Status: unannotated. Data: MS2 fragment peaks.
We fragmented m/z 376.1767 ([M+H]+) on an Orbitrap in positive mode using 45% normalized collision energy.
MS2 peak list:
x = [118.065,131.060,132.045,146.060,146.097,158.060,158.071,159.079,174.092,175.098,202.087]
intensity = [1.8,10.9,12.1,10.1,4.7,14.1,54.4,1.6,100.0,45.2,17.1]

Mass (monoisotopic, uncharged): 375.1695. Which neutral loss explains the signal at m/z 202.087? C9H10N4. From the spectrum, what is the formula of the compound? C21H21N5O2. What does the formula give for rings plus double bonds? 14. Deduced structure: O=C(CCC1Cc2ccccc2NC1=O)NCc1ccc(-n2ccnc2)nc1.
